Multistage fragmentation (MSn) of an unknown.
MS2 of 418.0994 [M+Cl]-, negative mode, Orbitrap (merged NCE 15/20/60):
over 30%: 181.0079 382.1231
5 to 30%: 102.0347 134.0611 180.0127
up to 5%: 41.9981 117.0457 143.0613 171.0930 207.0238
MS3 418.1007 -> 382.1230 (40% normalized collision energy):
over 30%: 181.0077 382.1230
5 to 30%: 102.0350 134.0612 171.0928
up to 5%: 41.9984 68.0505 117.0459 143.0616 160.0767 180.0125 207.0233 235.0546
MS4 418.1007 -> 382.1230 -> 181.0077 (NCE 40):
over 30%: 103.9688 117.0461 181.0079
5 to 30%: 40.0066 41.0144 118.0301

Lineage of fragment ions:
C20H21ClN3O3S- -(ClH)-> C20H20N3O3S- -(C13H15NO)-> C7H5N2O2S-
What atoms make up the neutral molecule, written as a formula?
C20H21N3O3S
Proposed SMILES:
Cc1ccc(C(=O)N2CCC(N=C3NS(=O)(=O)c4ccccc43)CC2)cc1
